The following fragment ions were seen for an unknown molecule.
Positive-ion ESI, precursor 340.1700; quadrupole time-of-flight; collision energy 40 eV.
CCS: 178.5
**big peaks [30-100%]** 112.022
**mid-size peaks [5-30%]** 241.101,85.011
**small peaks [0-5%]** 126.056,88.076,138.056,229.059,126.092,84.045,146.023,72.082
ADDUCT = [M+H]+
FORMULA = C16H25N3O3S
SMILES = CCCN1CC(C(=O)N(CCOC)Cc2scnc2C)CC1=O
